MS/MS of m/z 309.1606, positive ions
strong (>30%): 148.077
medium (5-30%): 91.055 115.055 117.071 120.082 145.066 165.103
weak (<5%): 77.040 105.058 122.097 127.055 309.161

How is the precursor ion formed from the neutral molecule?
[M+H]+
Candidate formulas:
C16H21FN2O3 (-1.0 ppm), C19H20N2O2 (+2.7 ppm), C11H25ClN6S (-5.4 ppm), C14H26FO4P (-6.3 ppm); 26 CHNOPSFCl formulas within 10 ppm
Proposed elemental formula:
C19H20N2O2
State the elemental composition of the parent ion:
C19H21N2O2+
Fragmentation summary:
165.103 C9H13N2O+, 148.077 C9H10NO+, 145.066 C10H9O+, 117.071 C9H9+, 115.055 C9H7+
Identify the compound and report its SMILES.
CN(C)c1ccc(C(=O)NCCc2cc3ccccc3o2)cc1
Which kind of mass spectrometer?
Bruker timsTOF Pro 2
CE:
stepped 20/40/60 eV
CCS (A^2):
177.1
